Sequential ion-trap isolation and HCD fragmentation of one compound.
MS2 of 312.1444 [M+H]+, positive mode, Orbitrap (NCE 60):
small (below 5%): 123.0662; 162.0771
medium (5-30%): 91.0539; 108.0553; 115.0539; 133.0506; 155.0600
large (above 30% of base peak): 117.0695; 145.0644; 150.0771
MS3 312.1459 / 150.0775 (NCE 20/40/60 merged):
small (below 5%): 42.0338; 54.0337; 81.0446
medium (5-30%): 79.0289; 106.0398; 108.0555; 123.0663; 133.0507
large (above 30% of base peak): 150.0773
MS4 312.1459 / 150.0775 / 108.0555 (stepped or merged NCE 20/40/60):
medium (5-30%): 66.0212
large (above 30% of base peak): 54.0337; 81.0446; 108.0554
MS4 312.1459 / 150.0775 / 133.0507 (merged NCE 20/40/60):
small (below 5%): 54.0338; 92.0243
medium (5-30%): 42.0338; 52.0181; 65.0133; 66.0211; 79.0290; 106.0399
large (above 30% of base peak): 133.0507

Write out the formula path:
C16H18N5O2+, minus C10H10O2 gives C6H8N5+, minus CH2N2 gives C5H6N3+
C16H18N5O2+, minus C10H10O2 gives C6H8N5+, minus H3N gives C6H5N4+
1. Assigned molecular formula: C16H17N5O2
2. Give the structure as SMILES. Cn1cnc2c(NCC3(O)CCOc4ccccc43)ncnc21
